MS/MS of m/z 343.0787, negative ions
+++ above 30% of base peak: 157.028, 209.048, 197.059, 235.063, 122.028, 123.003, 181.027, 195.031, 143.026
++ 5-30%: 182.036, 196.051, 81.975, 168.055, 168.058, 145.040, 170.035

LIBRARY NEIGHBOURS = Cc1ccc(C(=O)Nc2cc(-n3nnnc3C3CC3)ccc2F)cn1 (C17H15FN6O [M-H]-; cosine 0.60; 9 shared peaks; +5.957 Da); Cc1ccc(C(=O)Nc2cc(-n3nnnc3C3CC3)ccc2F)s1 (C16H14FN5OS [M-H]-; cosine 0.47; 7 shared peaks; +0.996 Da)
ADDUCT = [M-H]-
FORMULA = C15H13FN6OS
PRECURSOR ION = C15H12FN6OS-
SMILES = Cc1ncc(C(=O)Nc2cc(-n3nnnc3C3CC3)ccc2F)s1
INSTRUMENT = Bruker timsTOF Pro 2
COLLISION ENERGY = 60 eV
CCS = 179.3
